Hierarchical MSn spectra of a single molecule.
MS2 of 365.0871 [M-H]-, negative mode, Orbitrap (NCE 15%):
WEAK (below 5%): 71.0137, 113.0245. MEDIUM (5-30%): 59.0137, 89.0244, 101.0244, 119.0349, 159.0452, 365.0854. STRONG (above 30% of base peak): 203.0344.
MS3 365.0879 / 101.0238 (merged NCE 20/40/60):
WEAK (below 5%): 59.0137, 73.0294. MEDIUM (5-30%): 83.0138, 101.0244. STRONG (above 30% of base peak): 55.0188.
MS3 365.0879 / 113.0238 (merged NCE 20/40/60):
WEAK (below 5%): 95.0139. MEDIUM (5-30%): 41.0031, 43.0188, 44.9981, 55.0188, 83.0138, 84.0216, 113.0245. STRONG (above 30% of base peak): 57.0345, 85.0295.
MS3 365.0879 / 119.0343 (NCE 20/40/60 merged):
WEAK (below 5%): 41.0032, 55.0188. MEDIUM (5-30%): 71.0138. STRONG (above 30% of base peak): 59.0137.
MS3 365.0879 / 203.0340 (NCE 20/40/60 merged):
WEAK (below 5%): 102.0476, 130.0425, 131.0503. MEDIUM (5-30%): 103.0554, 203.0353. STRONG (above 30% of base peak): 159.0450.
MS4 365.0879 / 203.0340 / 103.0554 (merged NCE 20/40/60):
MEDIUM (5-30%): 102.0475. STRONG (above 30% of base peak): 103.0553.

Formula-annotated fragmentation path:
C17H17O9-, minus C13H12O6 gives C4H5O3-
C17H17O9-, minus C12H12O6 gives C5H5O3-
C17H17O9-, minus C13H10O5 gives C4H7O4-
C17H17O9-, minus C6H10O5 gives C11H7O4-, minus C3O4 gives C8H7-
Q: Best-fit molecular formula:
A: C17H18O9
Q: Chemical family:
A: Carbohydrates and carbohydrate conjugates
Q: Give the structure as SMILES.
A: O=C(O)C=Cc1ccc2occc2c1OC1OC(CO)C(O)C(O)C1O
